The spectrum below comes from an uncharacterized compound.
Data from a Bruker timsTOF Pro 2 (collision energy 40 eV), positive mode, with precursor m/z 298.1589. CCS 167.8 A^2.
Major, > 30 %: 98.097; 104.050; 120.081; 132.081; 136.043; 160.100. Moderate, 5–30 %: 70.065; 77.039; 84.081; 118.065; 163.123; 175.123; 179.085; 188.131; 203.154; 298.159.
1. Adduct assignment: [M+H]+
2. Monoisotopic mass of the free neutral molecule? 297.1511
3. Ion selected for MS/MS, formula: C14H24N3O2S+
4. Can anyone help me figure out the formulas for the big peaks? 132.081 C9H10N+, 120.081 C8H10N+, 98.097 C6H12N+
5. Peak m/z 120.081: C8H10N+
6. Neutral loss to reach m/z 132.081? C5H14N2O2S
7. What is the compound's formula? C14H23N3O2S
8. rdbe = 5
9. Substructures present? tertiary amine; aniline nitrogen; sulfonamide; benzene ring; piperazine
10. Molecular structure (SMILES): CC(CN1CCN(c2ccccc2)CC1)NS(C)(=O)=O
11. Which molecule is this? N-[1-(4-phenylpiperazin-1-yl)propan-2-yl]methanesulfonamide
